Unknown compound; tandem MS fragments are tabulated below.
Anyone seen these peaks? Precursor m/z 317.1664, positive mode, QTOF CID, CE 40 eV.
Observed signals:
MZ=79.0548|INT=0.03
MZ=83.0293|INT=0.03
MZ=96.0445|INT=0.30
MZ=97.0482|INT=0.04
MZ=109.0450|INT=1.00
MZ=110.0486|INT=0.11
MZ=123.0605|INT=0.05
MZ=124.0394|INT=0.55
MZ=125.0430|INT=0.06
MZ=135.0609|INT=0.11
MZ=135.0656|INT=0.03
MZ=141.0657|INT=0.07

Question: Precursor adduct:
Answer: [M+H]+
Question: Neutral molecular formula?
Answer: C18H21FN2O2
Question: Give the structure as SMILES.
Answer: Cc1cc(CC(=O)NC(c2ccccc2F)C2CCCC2)no1
